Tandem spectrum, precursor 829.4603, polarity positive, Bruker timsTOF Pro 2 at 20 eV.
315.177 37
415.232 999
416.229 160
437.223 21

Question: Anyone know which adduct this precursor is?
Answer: [2M+H]+
Question: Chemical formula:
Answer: C22H30N4O4
